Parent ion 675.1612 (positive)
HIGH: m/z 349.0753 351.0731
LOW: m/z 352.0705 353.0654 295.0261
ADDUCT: [2M+Na]+
NEUTRAL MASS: 326.0856
FORMULA: C15H19ClN2O2S
INSTRUMENT: Bruker timsTOF Pro 2
COLLISION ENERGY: 40 eV
CCS: 261.4
